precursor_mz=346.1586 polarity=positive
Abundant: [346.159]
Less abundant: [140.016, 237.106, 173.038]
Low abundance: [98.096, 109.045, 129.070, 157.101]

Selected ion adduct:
[M+H]+
Neutral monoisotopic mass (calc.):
345.1511
Possible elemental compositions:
C18H23N3O2S (+0.7 ppm), C13H26F3N3S2 (-2.0 ppm), C16H25FNO4P (+2.3 ppm); 29 CHNOPSFCl formulas within 5 ppm
Which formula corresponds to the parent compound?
C18H23N3O2S
Top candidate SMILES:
N1(S(=O)(=O)c2c(C)nn(C)c2C)CC2(CC(c3ccccc3)C2)C1
MS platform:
Orbitrap ID-X
CE:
NCE 20
